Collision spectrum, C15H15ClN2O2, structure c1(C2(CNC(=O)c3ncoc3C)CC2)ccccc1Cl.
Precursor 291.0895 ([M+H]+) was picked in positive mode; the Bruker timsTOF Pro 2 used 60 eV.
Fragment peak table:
ion 101.039: 0.223 (C8H5+)
ion 110.024: 0.474 (C5H4NO2+)
ion 115.055: 0.967 (C9H7+)
ion 125.016: 0.881 (C7H6Cl+)
ion 127.055: 0.253 (C10H7+)
ion 128.063: 0.728 (C10H8+)
ion 129.070: 1.000 (C10H9+)
